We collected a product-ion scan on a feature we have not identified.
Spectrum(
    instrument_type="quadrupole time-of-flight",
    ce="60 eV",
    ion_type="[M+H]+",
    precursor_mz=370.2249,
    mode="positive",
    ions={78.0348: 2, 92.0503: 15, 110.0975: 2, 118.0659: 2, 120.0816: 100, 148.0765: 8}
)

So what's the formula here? C20H27N5O2
Anyone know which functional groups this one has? amide; pyridine; pyrrolidine
Which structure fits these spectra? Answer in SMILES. c1ccnc(CCCC(=O)N2CCC(C3CC3)C2c2n[nH]c(=O)n2CC)c1
Q: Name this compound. 3-{3-cyclopropyl-1-[4-(pyridin-2-yl)butanoyl]pyrrolidin-2-yl}-4-ethyl-4,5-dihydro-1H-1,2,4-triazol-5-one
